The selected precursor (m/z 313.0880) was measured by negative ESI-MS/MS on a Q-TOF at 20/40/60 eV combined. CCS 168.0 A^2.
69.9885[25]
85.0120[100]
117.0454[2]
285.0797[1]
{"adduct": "[M-H]-", "candidate_formulas": "C14H14N6OS (+0.9 ppm), C10H19FN2O6S (+1.6 ppm), C13H18F4O2S (-3.5 ppm), C13H24ClFOS2 (+3.7 ppm), C12H24FO2PS2 (+4.3 ppm); 59 CHNOPSFCl formulas within 10 ppm", "formula": "C14H14N6OS", "rdbe": "11", "name": "4-ethyl-N-[(4-phenyl-4H-1,2,4-triazol-3-yl)methyl]-1,2,3-thiadiazole-5-carboxamide", "smiles": "CCc1nnsc1C(=O)NCc1nncn1-c1ccccc1"}
